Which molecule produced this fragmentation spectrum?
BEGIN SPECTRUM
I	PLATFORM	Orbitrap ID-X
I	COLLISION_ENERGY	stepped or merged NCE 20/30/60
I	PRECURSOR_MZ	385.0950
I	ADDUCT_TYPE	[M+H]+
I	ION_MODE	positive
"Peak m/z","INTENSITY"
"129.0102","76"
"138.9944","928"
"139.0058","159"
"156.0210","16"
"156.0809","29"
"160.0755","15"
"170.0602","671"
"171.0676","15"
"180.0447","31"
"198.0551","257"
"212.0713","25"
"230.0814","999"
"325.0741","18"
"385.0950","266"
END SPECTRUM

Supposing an [M+H]+ ion, M works out to 385.0950 - 1.0073 = 384.0877 Da.
87 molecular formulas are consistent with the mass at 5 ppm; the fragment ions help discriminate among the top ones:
C20H17ClN2O4 +0.1 ppm, 100%
C19H17N2O5P +0.6 ppm, 100%
C10H15ClF2N8O4 +1.1 ppm, 100%
C12H17N8O3PS -1.2 ppm, 100%
C13H17ClN8O2S -1.7 ppm, 100%
Explained-intensity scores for C20H17ClN2O4 and C19H17N2O5P are indistinguishable; the molecular formula is C20H17ClN2O4 (+0.1 ppm, RDBE 13).
Fragment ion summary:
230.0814 C13H12NO3+, loss of C7H6ClNO
198.0551 C12H8NO2+, loss of C8H10ClNO2
180.0447 C12H6NO+, loss of C8H12ClNO3
170.0602 C11H8NO+, loss of C9H10ClNO3
138.9944 C7H4ClO+, loss of C13H14N2O3
Pretty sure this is Rebamipide methyl ester, C20H17ClN2O4, SMILES COC(=O)C(Cc1cc(=O)[nH]c2ccccc12)NC(=O)c1ccc(Cl)cc1.
